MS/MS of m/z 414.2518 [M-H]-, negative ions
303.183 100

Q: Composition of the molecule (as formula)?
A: C22H33N5O3
Q: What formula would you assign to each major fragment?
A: 303.183 C16H23N4O2-
Q: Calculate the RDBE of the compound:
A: 9
Q: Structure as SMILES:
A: Cc1cccc(NC(=O)CN2CCN(CC(=O)NC(=O)NC3CCCC3)CC2)c1C
Q: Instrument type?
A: Bruker timsTOF Pro 2
Q: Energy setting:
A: 20 eV
Q: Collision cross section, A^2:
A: 209.5
